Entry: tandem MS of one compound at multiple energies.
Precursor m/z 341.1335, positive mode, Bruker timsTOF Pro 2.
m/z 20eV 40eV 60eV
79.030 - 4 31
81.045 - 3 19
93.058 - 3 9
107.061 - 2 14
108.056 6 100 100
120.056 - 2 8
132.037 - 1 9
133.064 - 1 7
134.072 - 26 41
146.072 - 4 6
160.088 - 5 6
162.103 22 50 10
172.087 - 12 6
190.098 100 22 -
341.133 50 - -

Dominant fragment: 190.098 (C10H12N3O+) at low energy, 108.056 (C5H6N3+) at high energy.
Q: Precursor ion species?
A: [M+H]+
Q: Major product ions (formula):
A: 190.098 C10H12N3O+, 172.087 C10H10N3+, 162.103 C9H12N3+, 134.072 C7H8N3+, 108.056 C5H6N3+, 107.061 C6H7N2+, 79.030 C4H3N2+
Q: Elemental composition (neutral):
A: C14H15F3N6O
Q: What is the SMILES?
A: O=C(Nc1cc(C(F)(F)F)n[nH]1)C1CCN(c2cnccn2)CC1
